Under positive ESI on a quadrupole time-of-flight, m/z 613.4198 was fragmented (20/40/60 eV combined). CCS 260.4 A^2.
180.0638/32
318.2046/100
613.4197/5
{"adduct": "[2M+Na]+", "formula": "C17H29NO3", "groups": "ester; amide; pyrrolidine", "smiles": "CC(=O)N1CCCC1C(=O)OC1CCC(C(C)(C)C)CC1"}
